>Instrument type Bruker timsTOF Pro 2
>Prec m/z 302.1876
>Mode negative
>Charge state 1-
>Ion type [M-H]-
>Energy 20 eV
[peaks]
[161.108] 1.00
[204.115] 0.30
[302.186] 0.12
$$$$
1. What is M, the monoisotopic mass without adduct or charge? 303.1947
2. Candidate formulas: C17H25N3O2 (+0.7 ppm), C12H25F4N3O (+5.0 ppm), C16H30ClNO2 (-5.4 ppm), C10H22FN9O (+5.7 ppm), C13H21N9 (+9.5 ppm); 10 CHNOPSFCl formulas within 10 ppm
3. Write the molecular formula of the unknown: C17H25N3O2
4. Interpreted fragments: 204.115 C11H14N3O-
5. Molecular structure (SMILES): Cc1ncc2c(n1)CCCC2NC(=O)CC1(O)CCCCC1
